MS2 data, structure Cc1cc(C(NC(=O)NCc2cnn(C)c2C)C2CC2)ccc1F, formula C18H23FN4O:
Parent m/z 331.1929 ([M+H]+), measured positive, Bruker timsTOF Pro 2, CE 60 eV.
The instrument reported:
Intense: 109.077 123.061 [C8H8F+]
Moderate: 77.039 [C6H5+] 97.077 [C5H9N2+] 103.055 109.045 [C7H6F+] 115.055 128.062 133.045 [C9H6F+] 135.061 [C9H8F+] 146.054 [C10H7F+] 147.061 [C10H8F+] 148.069 [C10H9F+] 152.083 [C7H10N3O+]
Faint: 82.065 [C5H8N+] 127.055
